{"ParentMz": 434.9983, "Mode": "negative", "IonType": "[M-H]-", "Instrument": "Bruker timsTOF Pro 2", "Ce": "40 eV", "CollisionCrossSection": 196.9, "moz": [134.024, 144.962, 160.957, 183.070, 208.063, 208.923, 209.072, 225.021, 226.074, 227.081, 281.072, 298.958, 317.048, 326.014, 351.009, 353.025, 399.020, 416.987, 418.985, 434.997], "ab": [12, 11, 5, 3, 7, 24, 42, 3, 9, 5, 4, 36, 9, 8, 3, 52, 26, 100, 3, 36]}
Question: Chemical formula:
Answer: C19H14Cl2N2O4S
Question: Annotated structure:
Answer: O=C(Nc1ccccc1O)c1cccc(NS(=O)(=O)c2ccc(Cl)c(Cl)c2)c1
